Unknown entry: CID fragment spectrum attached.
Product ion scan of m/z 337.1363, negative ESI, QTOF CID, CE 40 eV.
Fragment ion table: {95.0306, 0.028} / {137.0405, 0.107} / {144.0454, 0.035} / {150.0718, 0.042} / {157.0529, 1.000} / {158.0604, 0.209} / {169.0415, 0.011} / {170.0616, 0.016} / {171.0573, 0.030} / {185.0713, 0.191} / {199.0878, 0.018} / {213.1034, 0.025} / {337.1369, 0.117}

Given [M-H]-, one obtains M = 337.1363 + 1.0073 = 338.1436 Da.
Taking C20H19FN2O2 from the 53 candidates at 10 ppm (+1.5 ppm error, RDBE 12).
Sub-formulas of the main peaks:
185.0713 C11H9N2O-, loss of C9H9FO
158.0604 C10H8NO-, loss of C10H10FNO
157.0529 C10H7NO-, loss of C10H11FNO
150.0718 C9H9FN-, loss of C11H9NO2
137.0405 C8H6FO-, loss of C12H12N2O
Which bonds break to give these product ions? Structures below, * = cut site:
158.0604 *Cc1cc2ccccc2[nH]c1=O
157.0529 *Cc1cc2ccccc2[nH]c1=O
All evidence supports C20H19FN2O2 with the connectivity O=c1[nH]c2ccccc2cc1CN1CCOC(c2cccc(F)c2)C1.
